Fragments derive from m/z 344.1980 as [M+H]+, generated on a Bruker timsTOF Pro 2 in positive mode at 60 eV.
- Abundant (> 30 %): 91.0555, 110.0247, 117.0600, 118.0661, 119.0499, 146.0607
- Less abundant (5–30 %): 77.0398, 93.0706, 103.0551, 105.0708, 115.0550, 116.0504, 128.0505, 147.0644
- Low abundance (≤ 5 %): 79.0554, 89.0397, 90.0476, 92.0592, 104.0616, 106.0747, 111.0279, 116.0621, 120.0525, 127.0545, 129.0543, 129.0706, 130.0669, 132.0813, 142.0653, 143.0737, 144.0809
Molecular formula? C19H25N3O3
Functional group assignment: amide, tertiary amine, benzene ring, morpholine
What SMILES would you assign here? Cc1cc(C(=O)NCc2ccccc2CN2CC(C)OC(C)C2)no1
